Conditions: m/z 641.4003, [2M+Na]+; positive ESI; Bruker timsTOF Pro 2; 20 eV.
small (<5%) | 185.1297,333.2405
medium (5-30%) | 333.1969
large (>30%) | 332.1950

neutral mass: 309.2052
formula: C16H27N3O3
fragments: 332.1950 C16H27N3NaO3+
smiles: CNC(=O)C1(COC)CCCN1Cc1cc(C(C)(C)C)on1
